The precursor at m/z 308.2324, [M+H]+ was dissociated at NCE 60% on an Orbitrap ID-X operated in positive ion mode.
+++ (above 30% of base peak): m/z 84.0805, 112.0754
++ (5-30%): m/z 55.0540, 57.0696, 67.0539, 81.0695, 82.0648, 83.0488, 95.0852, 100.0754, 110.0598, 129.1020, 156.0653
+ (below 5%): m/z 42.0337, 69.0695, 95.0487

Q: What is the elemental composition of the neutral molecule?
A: C17H29N3O2
Q: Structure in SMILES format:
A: CC1CN(C(=O)NC2CCC3CCCCC3C2)CC1C(N)=O
